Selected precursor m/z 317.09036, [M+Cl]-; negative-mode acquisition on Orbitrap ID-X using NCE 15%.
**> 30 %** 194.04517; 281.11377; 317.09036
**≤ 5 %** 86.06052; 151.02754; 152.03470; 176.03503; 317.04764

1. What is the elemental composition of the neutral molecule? C13H18N2O5
2. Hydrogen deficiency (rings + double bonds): 6
3. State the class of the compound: Benzenoids > Benzene and substituted derivatives
4. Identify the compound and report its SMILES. CC(C)C(=O)NC(CO)C(O)c1ccc([N+](=O)[O-])cc1
5. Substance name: Corynecin III
